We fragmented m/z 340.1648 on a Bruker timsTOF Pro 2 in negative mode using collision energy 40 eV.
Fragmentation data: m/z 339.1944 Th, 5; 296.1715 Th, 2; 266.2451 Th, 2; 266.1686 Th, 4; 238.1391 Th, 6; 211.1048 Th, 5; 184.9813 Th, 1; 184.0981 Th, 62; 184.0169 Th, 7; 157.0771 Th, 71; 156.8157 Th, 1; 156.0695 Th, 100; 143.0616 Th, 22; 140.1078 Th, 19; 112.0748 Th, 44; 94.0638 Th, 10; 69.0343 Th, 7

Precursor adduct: [M-H]-. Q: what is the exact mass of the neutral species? 341.1739. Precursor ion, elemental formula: C19H22N3O3-. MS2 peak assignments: 112.0748 C6H10NO-; 69.0343 C4H5O-. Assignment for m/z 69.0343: C4H5O-. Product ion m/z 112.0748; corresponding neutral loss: C13H12N2O2. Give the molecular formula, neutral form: C19H23N3O3. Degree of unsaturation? 10. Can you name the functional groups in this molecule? carboxylic acid, tertiary amine, benzene ring, morpholine, pyrazole. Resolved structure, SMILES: O=C(O)CC1CN(Cc2cc(-c3ccccc3)n[nH]2)C2(CCC2)CO1. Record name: 2-{5-[(3-phenyl-1H-pyrazol-5-yl)methyl]-8-oxa-5-azaspiro[3.5]nonan-7-yl}acetic acid.
